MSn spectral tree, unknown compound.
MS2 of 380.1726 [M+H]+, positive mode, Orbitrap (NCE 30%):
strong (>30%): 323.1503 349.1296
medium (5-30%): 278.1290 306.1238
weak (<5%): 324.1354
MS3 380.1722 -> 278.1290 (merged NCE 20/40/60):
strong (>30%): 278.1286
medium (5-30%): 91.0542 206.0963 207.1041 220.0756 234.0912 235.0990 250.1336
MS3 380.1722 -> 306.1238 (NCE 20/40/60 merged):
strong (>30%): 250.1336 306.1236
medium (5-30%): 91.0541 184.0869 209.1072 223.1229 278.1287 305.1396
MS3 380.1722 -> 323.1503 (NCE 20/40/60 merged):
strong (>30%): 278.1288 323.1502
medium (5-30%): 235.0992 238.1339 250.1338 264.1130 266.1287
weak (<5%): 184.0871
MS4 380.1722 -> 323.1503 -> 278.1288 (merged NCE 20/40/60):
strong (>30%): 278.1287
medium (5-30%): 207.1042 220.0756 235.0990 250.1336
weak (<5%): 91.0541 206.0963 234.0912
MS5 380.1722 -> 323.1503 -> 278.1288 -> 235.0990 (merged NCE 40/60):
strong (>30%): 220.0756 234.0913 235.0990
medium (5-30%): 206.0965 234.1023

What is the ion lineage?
C20H22N5O3+ -(C3H6N2O2)-> C17H16N3O+
C20H22N5O3+ -(C2H6N2O)-> C18H16N3O2+
C20H22N5O3+ -(C2H3NO)-> C18H19N4O2+ -(CH3NO)-> C17H16N3O+ -(CH3N2)-> C16H13NO+
{"formula": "C20H21N5O3", "smiles": "CNC(=O)NC(=O)Cn1c2c(c(=O)n3nc(-c4cccc(C)c4)cc13)CCC2"}
